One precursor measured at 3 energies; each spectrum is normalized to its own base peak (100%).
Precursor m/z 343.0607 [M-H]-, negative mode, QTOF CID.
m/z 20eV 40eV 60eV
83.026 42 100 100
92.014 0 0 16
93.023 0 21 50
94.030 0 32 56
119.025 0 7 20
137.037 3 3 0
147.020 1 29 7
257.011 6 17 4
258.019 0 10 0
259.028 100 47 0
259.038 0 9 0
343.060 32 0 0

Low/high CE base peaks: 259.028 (C13H8ClN2O2-) / 83.026 (C3H3N2O-).
1. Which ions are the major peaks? 259.028 C13H8ClN2O2-, 147.020 C7H3N2O2-, 119.025 C6H3N2O-, 94.030 C5H4NO-, 92.014 C5H2NO-, 83.026 C3H3N2O-
2. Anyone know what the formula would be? C16H13ClN4O3
3. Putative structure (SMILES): Cc1nc(C(NC(=O)c2cncc(O)c2)c2ccc(Cl)cc2)no1
